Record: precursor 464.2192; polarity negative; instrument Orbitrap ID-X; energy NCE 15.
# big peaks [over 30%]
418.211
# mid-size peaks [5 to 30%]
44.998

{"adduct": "[M+HCOO]-", "neutral_mass": "419.2209", "candidate_formulas": "C25H29N3O3 (+0.3 ppm), C15H27F2N9O3 (+1.2 ppm), C17H33F4N3O2S (-4.7 ppm); 41 CHNOPSFCl formulas within 5 ppm", "formula": "C25H29N3O3", "class": "Organic acids and derivatives > Carboxylic acids and derivatives", "smiles": "COc1ccc2[nH]cc(CCNC(=O)C(CC(C)C)N3Cc4ccccc4C3=O)c2c1", "name": "EiM08-27871"}
